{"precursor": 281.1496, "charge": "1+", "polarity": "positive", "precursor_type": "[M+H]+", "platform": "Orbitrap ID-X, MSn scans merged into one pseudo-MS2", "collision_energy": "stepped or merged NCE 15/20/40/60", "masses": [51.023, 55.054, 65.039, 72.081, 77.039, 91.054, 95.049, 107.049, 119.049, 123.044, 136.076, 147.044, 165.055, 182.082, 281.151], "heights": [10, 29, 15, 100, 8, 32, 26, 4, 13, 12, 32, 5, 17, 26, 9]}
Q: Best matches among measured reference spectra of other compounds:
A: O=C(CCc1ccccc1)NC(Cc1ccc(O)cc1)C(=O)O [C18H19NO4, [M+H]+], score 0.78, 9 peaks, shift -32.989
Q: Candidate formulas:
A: C14H20N2O4 (+0.1 ppm), C12H22F2N2OS (+0.8 ppm), C9H21ClN6O2 (+3.1 ppm), C11H21FN2O5 (-4.0 ppm), C7H17F5N6 (-4.1 ppm); 9 CHNOPSFCl formulas within 5 ppm
Q: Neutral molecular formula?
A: C14H20N2O4
Q: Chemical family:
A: Carboxylic acids and derivatives / Amino acids, peptides, and analogues
Q: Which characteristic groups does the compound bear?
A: carboxylic acid; amide; phenol; primary amine; benzene ring
Q: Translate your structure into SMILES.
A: CC(C)C(N)C(=O)NC(Cc1ccc(O)cc1)C(=O)O
Q: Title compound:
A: Val-Tyr
